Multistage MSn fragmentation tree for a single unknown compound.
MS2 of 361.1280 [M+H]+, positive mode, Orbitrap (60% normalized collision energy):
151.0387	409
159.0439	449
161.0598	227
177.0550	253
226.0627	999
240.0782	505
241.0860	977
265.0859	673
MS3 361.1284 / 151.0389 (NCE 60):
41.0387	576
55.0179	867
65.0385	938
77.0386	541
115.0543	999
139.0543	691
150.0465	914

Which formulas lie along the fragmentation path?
C19H21O7+, minus C11H14O4 gives C8H7O3+
1. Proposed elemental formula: C19H20O7
2. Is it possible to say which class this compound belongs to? Organoheterocyclic compounds > Benzofurans
3. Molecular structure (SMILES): COC(=O)C1C(CC(C)=O)C=CC(O)C12Oc1cc(C)cc(O)c1C2=O
